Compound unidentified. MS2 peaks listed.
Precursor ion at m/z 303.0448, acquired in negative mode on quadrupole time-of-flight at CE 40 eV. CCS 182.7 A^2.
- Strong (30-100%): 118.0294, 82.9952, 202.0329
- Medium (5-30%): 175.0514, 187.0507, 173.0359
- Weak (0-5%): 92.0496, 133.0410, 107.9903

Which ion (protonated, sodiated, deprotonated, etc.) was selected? [M-H]-
Neutral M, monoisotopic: 304.0518
Ion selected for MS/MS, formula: C14H11N2O4S-
Note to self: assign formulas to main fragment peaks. 202.0329 C11H8NOS-; 187.0507 C10H7N2O2-; 175.0514 C9H7N2O2-; 173.0359 C9H5N2O2-; 133.0410 C7H5N2O-; 118.0294 C7H4NO-; 92.0496 C6H6N-; 82.9952 C4H3S-
Any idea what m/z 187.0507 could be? C10H7N2O2-
Seeing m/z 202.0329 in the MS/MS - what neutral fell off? C3H3NO3
What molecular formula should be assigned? C14H12N2O4S
DBE: 10
Please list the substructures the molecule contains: carboxylic acid, amide, benzene ring, thiophene
Top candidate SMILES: O=C(O)CNC(=O)c1ccc(NC(=O)c2cccs2)cc1
